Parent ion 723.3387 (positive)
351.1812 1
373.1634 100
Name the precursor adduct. [2M+Na]+. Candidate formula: C20H22N4O2. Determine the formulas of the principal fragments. 373.1634 C20H22N4NaO2+. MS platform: Bruker timsTOF Pro 2. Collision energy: 20/40/60 eV combined. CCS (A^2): 267.4.
